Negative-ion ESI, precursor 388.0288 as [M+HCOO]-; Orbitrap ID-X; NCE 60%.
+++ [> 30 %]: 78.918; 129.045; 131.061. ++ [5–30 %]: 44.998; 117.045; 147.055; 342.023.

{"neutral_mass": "343.0320", "precursor_ion": "C17H15BrN3O3-", "formula": "C16H14BrN3O", "smiles": "O=C(Cc1c[nH]c2ncccc12)NCc1cccc(Br)c1", "name": "N-[(3-BROMOPHENYL)METHYL]-2-{1H-PYRROLO[2,3-B]PYRIDIN-3-YL}ACETAMIDE"}
